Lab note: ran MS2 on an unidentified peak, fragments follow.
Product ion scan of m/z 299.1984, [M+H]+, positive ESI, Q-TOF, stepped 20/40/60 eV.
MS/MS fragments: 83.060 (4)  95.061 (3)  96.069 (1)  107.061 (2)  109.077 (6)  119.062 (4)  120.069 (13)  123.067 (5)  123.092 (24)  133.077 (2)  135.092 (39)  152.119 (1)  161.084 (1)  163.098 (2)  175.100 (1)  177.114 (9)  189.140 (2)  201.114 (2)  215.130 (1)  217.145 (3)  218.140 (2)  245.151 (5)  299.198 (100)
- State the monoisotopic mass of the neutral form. 298.1906
- Which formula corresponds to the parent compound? C16H22N6
- Top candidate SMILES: Cn1ccnc1C1CCN(c2cc(NCC3CC3)ncn2)C1
